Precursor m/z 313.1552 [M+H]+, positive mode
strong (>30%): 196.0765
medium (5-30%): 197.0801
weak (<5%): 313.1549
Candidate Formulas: C11H20N8OS (-0.5 ppm), C9H22FN6O3P (+1.3 ppm), C18H20N2O3 (+1.7 ppm), C13H26F2N2S2 (-8.4 ppm), C15H24N2O3S (-9.1 ppm); 37 CHNOPSFCl formulas within 10 ppm
Formula: C18H20N2O3
Fragments: 196.0765 C13H10NO+
Groups: amide, alcohol, aniline nitrogen, benzene ring
Smiles: O=C(NCC1(O)CCOC1)c1ccccc1Nc1ccccc1
Instrument: Bruker timsTOF Pro 2
Collision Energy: 20 eV
Ccs: 176.4
